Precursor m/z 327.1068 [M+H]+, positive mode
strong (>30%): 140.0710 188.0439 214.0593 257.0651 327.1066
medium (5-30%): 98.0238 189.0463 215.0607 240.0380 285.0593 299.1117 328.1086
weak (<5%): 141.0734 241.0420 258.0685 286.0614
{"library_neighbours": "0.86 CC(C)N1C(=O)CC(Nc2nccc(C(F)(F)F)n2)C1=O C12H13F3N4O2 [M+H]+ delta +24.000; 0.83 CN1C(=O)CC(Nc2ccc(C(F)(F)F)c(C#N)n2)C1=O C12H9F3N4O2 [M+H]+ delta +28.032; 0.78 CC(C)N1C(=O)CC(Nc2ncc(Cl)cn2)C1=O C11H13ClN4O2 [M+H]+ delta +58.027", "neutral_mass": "326.0991", "candidate_formulas": "C14H13F3N4O2 (+1.4 ppm), C16H22O3S2 (-4.6 ppm), C11H14N6O6 (+6.3 ppm), C9H19F4N2O4P (-7.2 ppm), C14H19ClN4OS (+8.3 ppm); 69 CHNOPSFCl formulas within 10 ppm", "formula": "C14H13F3N4O2", "precursor_ion": "C14H14F3N4O2+", "smiles": "CC(C)N1C(=O)CC(Nc2nc(C(F)(F)F)ccc2C#N)C1=O", "instrument": "Bruker timsTOF Pro 2", "collision_energy": "20 eV", "ccs": "170.2"}
